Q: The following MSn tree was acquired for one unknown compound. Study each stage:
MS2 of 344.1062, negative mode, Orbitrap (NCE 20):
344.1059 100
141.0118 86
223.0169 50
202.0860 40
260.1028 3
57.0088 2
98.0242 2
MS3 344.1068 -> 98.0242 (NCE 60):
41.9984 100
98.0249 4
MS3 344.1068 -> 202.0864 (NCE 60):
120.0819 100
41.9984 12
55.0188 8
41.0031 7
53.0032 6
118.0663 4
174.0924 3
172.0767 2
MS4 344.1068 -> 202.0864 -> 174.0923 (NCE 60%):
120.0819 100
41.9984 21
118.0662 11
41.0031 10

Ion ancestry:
C17H18N3O3S- -(C13H14N2OS)-> C4H4NO2-
C17H18N3O3S- -(C5H6N2OS)-> C12H12NO2- -(CO)-> C11H12NO-
1. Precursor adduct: [M-H]-
2. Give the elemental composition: C17H19N3O3S
3. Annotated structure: c1(C)ccc(NC(=O)CCC(=O)NNC(=O)c2cccs2)cc1C
